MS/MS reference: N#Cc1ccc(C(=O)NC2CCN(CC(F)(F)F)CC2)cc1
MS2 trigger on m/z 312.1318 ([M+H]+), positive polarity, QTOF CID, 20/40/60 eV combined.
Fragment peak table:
strong (>30%): 166.0849 [C7H11F3N+] 312.1322 [C15H17F3N3O+]
medium (5-30%): 130.0310 [C8H4NO+] 102.0347 138.0535 [C5H7F3N+] 110.0220 [C3H3F3N+] 112.0378 [C3H5F3N+] 213.1028 [C13H13N2O+]
weak (<5%): 164.0692 [C7H9F3N+]
